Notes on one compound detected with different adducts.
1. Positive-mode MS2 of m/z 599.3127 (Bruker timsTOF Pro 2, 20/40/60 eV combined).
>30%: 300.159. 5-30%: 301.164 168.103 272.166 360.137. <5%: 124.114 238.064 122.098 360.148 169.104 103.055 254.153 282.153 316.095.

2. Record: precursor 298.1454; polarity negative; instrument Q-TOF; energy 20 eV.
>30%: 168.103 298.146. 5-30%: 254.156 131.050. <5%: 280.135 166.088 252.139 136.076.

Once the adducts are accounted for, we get 299.1527 from 599.3127 as [2M+H]+, 299.1527 from 298.1454 as [M-H]-.
Question: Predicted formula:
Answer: C18H21NO3
Question: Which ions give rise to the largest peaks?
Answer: from the [M-H]- precursor, 280.135 C18H18NO2-; 254.156 C17H20NO-; 168.103 C9H14NO2-; 166.088 C9H12NO2-; 131.050 C9H7O-
Question: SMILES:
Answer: O=C(O)C1CC2CCCCC2N1C(=O)C1Cc2ccccc21
